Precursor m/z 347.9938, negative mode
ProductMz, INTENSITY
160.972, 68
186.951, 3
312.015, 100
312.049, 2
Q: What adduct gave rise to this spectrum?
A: [M+Cl]-
Q: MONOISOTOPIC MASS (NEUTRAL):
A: 313.0243
Q: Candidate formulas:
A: C13H12FNO3S2 (+0.4 ppm), C8H4F5N5O3 (+3.1 ppm), C12H11NO7S (-3.9 ppm), C8H13ClF4NO3P (-4.4 ppm); 37 CHNOPSFCl formulas within 5 ppm
Q: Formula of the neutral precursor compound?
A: C13H12FNO3S2
Q: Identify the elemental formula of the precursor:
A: C13H12ClFNO3S2-
Q: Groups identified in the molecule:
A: amide, sulfone, benzene ring, thiophene, aryl fluoride
Q: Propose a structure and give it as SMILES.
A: Cc1ccc(F)cc1NC(=O)CS(=O)(=O)c1cccs1
Q: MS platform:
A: Orbitrap ID-X
Q: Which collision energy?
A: NCE 15
